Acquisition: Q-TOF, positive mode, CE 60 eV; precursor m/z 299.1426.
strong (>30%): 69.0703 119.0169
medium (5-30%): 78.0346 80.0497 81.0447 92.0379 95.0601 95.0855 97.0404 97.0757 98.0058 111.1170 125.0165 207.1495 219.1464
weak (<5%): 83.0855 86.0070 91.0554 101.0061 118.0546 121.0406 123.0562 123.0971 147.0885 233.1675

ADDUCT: [M+H]+
NEUTRAL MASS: 298.1351
CANDIDATE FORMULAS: C14H22N2O3S (+0.7 ppm), C12H24FO5P (+2.6 ppm), C19H19FO2 (-5.3 ppm), C16H23ClO3 (+5.9 ppm); 33 CHNOPSFCl formulas within 10 ppm
FORMULA: C14H22N2O3S
FRAGMENTS: 207.1495 C12H19N2O+; 119.0169 C4H7O2S+; 111.1170 C8H15+; 97.0757 C5H9N2+; 97.0404 C4H5N2O+; 95.0855 C7H11+; 95.0601 C5H7N2+; 69.0703 C5H9+
GROUPS: sulfone
SMILES: CC1(C)CCC(c2nc(C3CCS(=O)(=O)C3)no2)CC1
